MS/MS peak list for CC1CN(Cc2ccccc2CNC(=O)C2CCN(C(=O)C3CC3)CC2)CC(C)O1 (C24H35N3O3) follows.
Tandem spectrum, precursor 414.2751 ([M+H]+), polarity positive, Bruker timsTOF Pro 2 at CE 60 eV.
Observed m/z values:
strong (above 30% of base peak) | 84.081; 105.070; 112.076; 120.081
medium (5-30%) | 69.033; 77.039; 82.065; 91.054; 93.070; 94.065; 152.107
weak (below 5%) | 103.054
CCS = 197.7
